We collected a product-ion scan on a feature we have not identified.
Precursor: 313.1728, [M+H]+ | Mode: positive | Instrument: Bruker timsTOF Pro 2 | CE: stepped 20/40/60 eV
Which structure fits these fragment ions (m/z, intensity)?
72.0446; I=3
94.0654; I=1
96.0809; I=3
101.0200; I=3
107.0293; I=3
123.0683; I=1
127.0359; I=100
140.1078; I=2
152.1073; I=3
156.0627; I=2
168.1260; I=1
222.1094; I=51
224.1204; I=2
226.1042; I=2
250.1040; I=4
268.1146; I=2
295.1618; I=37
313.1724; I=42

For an [M+H]+ ion, the uncharged species has mass 313.1728 - 1.0073 = 312.1655 Da.
Neutral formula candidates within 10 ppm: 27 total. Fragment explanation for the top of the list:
C11H28N4O2S2 +0.5 ppm, 91%
C11H20N8O3 -1.0 ppm, 96%
C16H22F2N2O2 +1.9 ppm, 98%
m/z 107.0293 fits C16H22F2N2O2 (as C7H4F+) and rules out C11H20N8O3.
C16H22F2N2O2 accounts for the largest share of fragment intensity and is selected (+1.9 ppm, RDBE 6).
Fragments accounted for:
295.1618 C16H21F2N2O+, loss of water (H2O)
250.1040 C14H14F2NO+, loss of C2H9NO
222.1094 C13H14F2N+, loss of C3H9NO2
152.1073 C9H14NO+, loss of C7H9F2NO
127.0359 C7H5F2+, loss of C9H18N2O2
96.0809 C6H10N+, loss of C10H13F2NO2
72.0446 C3H6NO+, loss of C13H17F2NO
Assign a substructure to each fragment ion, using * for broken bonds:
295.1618 *C1(CC(=O)N(C)C)CCCN(Cc2cc(F)ccc2F)C1
250.1040 *C(=O)CC1(*)CCCN(Cc2cc(F)ccc2F)C1
222.1094 *CC1(*)CCCN(Cc2cc(F)ccc2F)C1
127.0359 *Cc1cc(F)ccc1F
Identification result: 2-{1-[(2,5-difluorophenyl)methyl]-3-hydroxypiperidin-3-yl}-N,N-dimethylacetamide (C16H22F2N2O2) with SMILES Fc1ccc(F)cc1CN1CCCC(O)(CC(=O)N(C)C)C1.
